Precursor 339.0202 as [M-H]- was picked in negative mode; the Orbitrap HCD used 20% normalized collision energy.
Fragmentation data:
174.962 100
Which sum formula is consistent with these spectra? C14H13ClN2O4S. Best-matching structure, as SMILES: O=C(O)CN(Cc1ccccn1)S(=O)(=O)c1cccc(Cl)c1.
